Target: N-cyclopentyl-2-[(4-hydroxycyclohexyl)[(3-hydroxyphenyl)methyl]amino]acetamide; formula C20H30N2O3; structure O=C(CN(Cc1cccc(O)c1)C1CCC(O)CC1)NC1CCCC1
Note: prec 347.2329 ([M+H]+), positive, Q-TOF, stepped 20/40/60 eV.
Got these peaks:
| m/z | rel. int. |
|---|---|
| 107.0499 | 100 |
| 347.2335 | 60 |
| 249.1602 | 20 |
| 77.0389 | 13 |
| 136.0765 | 12 |
| 234.1493 | 10 |
| 79.0545 | 6 |
| 81.0702 | 5 |
Collision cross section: 191.6
